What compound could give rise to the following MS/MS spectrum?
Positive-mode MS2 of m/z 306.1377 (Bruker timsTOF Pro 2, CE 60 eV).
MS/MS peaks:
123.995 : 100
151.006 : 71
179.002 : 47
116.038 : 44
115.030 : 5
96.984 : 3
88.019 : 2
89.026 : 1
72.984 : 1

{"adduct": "[M+H]+", "formula": "C16H20ClN3O", "name": "5-chloro-N-[(1-propylcyclobutyl)methyl]pyrazolo[1,5-a]pyridine-2-carboxamide", "smiles": "CCCC1(CNC(=O)c2cc3cc(Cl)ccn3n2)CCC1"}
